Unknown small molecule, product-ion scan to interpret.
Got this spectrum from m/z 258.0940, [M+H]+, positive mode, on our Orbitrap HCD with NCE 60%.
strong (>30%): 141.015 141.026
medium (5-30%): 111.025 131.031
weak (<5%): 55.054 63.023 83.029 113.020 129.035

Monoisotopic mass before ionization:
257.0863
Elemental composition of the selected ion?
C12H14F2NO3+
What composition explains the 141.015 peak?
C7H3F2O+
What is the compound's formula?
C12H13F2NO3
Suggested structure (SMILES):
O=C(O)CCCCNC(=O)c1cc(F)ccc1F
